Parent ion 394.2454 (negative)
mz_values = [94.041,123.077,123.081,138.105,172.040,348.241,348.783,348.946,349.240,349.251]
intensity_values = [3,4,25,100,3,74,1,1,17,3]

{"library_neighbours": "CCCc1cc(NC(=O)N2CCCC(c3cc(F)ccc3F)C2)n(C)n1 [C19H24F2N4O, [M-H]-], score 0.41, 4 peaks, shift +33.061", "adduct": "[M+HCOO]-", "formula": "C18H31N5O2", "fragments": "348.241 C18H30N5O2-; 138.105 C7H12N3-; 123.081 C8H11O-; 94.041 C4H4N3-", "smiles": "CCCc1cc(NC(=O)NC2CCN(CC3CCOC3)CC2)n(C)n1", "instrument": "Bruker timsTOF Pro 2", "collision_energy": "stepped 20/40/60 eV", "ccs": "211.9"}
